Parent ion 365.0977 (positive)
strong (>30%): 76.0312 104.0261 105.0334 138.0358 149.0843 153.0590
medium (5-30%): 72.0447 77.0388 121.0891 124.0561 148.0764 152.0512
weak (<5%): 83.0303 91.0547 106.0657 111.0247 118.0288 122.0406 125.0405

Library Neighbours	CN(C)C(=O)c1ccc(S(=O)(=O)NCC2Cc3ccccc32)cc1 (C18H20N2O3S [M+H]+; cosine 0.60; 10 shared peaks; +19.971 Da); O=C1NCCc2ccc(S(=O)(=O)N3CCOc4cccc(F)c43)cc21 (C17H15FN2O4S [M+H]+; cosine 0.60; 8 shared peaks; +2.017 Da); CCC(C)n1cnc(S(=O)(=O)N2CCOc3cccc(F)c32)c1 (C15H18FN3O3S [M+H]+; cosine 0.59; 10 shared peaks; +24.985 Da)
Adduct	[M+H]+
Neutral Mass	364.0893
Candidate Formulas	C12H20F3O7P (+1.5 ppm), C17H17FN2O4S (+3.1 ppm), C15H19F3N2OS2 (+3.7 ppm), C20H16N2O3S (+6.2 ppm); 137 CHNOPSFCl formulas within 10 ppm
Formula	C17H17FN2O4S
Groups	amide, aniline nitrogen, sulfonamide, benzene ring, aryl fluoride
Smiles	N(C)(C)C(=O)c1cccc(S(=O)(=O)N2CCOc3cccc(F)c32)c1
Instrument	Bruker timsTOF Pro 2
Collision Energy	60 eV
Ccs	180.3
